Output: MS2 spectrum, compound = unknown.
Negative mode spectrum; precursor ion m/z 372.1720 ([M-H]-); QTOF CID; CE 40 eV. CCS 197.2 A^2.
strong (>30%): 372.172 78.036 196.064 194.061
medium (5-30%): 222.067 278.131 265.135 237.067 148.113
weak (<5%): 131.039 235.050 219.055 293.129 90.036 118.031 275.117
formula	C23H23N3O2
smiles	CCCCN(C(=O)c1cccc(NC(=O)c2ccncc2)c1)c1ccccc1
